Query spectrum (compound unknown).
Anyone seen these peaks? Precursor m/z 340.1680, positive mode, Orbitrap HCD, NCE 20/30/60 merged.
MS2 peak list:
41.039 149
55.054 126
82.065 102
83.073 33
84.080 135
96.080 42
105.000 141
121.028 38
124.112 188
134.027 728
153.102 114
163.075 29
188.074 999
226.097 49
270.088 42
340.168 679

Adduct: [M+H]+
Formula: C16H25N3O3S
Name: 3-tert-butyl-6-{[1-(cyclopropanesulfonyl)pyrrolidin-3-yl]methoxy}pyridazine
Smiles: C1C(COc2ccc(C(C)(C)C)nn2)CCN1S(=O)(=O)C1CC1
